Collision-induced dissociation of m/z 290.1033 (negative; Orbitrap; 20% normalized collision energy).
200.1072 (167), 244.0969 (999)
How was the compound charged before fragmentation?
[M+HCOO]-
So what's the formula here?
C14H15NO3
Assigned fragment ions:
244.0969 C14H14NO3-; 200.1072 C13H14NO-
What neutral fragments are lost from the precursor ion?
CH2O2 (formic acid from the adduct) to 244.0969
SMILES:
C1CC=CCC1NC(=O)c1cccc(C(=O)O)c1
